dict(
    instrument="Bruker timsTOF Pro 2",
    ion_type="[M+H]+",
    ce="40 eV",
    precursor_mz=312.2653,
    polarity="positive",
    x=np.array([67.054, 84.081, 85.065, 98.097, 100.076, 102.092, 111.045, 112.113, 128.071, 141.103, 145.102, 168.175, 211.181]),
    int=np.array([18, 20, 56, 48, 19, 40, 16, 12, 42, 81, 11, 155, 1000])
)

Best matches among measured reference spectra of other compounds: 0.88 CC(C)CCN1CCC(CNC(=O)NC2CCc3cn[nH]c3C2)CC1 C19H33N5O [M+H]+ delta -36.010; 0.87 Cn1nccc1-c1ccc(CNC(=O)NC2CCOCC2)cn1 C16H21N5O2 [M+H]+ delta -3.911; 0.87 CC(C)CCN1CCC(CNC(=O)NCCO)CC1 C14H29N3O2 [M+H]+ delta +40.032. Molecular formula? C17H33N3O2. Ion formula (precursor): C17H34N3O2+. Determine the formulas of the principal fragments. 211.181 C12H23N2O+; 168.175 C11H22N+; 141.103 C7H13N2O+; 128.071 C6H10NO2+; 102.092 C5H12NO+; 98.097 C6H12N+; 85.065 C5H9O+. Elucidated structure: C1CN(CCC(C)C)CCC1CNC(=O)N1CCCC1CO.
